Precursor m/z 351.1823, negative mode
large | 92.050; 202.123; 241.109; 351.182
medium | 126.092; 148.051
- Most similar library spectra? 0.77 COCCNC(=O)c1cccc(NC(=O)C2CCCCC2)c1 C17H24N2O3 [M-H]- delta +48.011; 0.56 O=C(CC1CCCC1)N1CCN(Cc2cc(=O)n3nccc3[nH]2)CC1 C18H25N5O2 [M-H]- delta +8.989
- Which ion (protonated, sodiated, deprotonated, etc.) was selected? [M-H]-
- Formula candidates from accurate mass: C20H32OS2 (+0.3 ppm), C20H24N4O2 (-1.0 ppm), C11H26FN8O2P (-1.3 ppm), C15H25ClN8 (+1.4 ppm), C17H33FO2S2 (-2.9 ppm); 20 CHNOPSFCl formulas within 5 ppm
- Molecular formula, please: C20H24N4O2
- Elemental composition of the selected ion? C20H23N4O2-
- Which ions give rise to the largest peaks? 241.109 C13H13N4O-; 202.123 C13H16NO-; 148.051 C7H6N3O-; 126.092 C7H12NO-; 92.050 C6H6N-
- Structure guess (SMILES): O=C(Nc1cc2n(n1)CCC2)c1cccc(NC(=O)C2CCCCC2)c1
- MS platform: Orbitrap ID-X
- Energy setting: NCE 45
